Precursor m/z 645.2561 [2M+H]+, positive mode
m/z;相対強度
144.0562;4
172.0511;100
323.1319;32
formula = C15H16F2N4O2
precursor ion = C30H33F4N8O4+
groups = amide, alcohol, benzene ring, piperidine
smiles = O=C(c1cccc(-c2ncn[nH]2)c1)N1CCC(O)(C(F)F)CC1
instrument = Bruker timsTOF Pro 2
collision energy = 60 eV
ccs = 243.6
